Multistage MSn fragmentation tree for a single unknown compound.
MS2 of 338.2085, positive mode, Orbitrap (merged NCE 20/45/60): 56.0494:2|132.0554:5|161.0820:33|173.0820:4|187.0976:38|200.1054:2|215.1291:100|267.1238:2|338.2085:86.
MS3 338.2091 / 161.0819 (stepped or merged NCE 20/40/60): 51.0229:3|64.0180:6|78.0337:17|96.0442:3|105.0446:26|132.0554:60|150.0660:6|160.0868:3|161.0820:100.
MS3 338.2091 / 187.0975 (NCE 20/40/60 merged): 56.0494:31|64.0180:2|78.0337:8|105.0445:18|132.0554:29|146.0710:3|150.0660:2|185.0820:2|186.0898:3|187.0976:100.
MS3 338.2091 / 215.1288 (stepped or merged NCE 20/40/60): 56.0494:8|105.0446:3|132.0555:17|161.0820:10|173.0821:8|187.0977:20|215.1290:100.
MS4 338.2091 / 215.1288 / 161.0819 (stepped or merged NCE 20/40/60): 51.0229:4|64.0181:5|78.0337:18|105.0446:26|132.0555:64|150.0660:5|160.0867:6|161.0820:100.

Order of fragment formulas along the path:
C18H24N7+, minus C10H15N3 gives C8H9N4+
C18H24N7+, minus C8H13N3 gives C10H11N4+
C18H24N7+, minus C6H9N3 gives C12H15N4+, minus C4H6 gives C8H9N4+
ADDUCT: [M+H]+
FORMULA: C18H23N7
NAME: N,5-dimethyl-N-(1-{7-methyl-7H-pyrrolo[2,3-d]pyrimidin-4-yl}piperidin-3-yl)pyrimidin-2-amine
SMILES: Cc1cnc(N(C)C2CCCN(c3ncnc4c3ccn4C)C2)nc1
